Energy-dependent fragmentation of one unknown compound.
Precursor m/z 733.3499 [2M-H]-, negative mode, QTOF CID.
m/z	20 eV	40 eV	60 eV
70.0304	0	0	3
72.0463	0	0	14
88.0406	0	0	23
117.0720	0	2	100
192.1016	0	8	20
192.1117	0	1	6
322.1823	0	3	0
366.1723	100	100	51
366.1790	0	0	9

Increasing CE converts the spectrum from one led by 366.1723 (C22H24NO4-) to one led by 117.0720 (C9H9-).
Major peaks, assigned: 366.1723 C22H24NO4-; 192.1016 C11H14NO2-; 117.0720 C9H9-; 88.0406 C3H6NO2-; 72.0463 C3H6NO-
What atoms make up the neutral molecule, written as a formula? C22H25NO4
2D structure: Cc1ccccc1COC(C)C(=O)N1CC(C(=O)O)C(c2ccccc2)C1
